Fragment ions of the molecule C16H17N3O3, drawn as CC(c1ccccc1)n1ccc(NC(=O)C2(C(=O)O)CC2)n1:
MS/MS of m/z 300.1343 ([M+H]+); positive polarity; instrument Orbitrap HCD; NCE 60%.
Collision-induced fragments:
strong (>30%): 105.0695 [C8H9+]
medium (5-30%): 43.0177 [C2H3O+] 57.0696 [C4H9+] 67.0539 79.0539 [C6H7+] 84.0553 [C3H6N3+] 85.0645 95.0124 [C5H3O2+] 95.0485 103.0538 [C8H7+] 110.0345 [C4H4N3O+] 113.0229 [C5H5O3+] 119.0600 188.0816 [C10H10N3O+]
weak (<5%): 96.0804
